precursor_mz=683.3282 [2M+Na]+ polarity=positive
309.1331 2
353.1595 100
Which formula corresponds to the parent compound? C17H22N4O3. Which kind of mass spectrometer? Bruker timsTOF Pro 2. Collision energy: 60 eV. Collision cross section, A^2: 257.3.
